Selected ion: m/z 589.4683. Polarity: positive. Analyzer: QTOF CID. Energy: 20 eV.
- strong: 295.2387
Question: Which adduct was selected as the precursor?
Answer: [2M+H]+
Question: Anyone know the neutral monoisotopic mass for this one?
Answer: 294.2307
Question: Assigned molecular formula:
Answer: C17H30N2O2
